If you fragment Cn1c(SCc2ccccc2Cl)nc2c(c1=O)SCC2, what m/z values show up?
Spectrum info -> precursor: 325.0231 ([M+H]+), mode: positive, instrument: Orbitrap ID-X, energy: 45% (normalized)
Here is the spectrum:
short (below 5%): [325.024 [C14H14ClN2OS2+]]
medium (5-30%): [200.007 [C7H8N2OS2+]; 145.019]
tall (above 30% of base peak): [125.015 [C7H6Cl+]]
